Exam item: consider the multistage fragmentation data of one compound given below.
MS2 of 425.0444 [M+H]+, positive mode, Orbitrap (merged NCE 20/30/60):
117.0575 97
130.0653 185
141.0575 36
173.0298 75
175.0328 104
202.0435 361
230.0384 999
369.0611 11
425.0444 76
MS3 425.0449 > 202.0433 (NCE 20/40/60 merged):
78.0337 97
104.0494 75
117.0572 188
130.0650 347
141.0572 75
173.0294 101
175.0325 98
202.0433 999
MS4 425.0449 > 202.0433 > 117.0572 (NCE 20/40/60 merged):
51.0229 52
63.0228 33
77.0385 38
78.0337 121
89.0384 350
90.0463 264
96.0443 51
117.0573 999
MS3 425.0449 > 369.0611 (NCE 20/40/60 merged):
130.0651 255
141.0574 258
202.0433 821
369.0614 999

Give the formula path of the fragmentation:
C18H13ClF3N4OS+ -(C8H5ClF3NO)-> C10H8N3S+
C18H13ClF3N4OS+ -(ClFH2)-> C18H11F2N4OS+
Formula	C18H12ClF3N4OS
Smiles	O=C(CSc1ccc(-c2ccccn2)nn1)Nc1cc(C(F)(F)F)ccc1Cl
